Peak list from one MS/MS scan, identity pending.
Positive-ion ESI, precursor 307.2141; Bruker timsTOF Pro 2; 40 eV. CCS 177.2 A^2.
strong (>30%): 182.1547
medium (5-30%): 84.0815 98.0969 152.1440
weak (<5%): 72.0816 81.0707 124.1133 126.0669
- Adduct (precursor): [M+H]+
- Predicted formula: C16H26N4O2
- Annotated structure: CC1(C)CN(Cc2nnc3n2CCOC3)CC2(CCCC2)O1
- Record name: 7,7-dimethyl-9-({5H,6H,8H-[1,2,4]triazolo[3,4-c][1,4]oxazin-3-yl}methyl)-6-oxa-9-azaspiro[4.5]decane
